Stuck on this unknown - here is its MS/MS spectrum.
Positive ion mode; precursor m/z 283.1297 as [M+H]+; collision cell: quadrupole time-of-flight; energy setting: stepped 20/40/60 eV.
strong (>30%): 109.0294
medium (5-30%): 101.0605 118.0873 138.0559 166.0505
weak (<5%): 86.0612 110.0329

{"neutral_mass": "282.1216", "precursor_ion": "C13H19N2O5+", "formula": "C13H18N2O5", "smiles": "COC(=O)CCCNC(=O)CNC(=O)c1ccoc1C"}
